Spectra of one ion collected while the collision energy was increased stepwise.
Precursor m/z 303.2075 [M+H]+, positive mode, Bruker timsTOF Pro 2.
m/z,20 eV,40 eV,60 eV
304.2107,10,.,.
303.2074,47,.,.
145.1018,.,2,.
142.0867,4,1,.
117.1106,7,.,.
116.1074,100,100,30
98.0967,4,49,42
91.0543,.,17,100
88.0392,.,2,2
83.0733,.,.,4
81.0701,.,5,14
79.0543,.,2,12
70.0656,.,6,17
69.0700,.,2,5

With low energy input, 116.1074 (C6H14NO+) is the prominent product ion; with high energy input, 91.0543 (C7H7+) is.
1. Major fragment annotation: 116.1074 C6H14NO+, 98.0967 C6H12N+, 91.0543 C7H7+, 81.0701 C6H9+, 79.0543 C6H7+, 70.0656 C4H8N+
2. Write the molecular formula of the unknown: C18H26N2O2
3. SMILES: C1C(CO)CCCN1C(=O)NC1CCC(c2ccccc2)C1
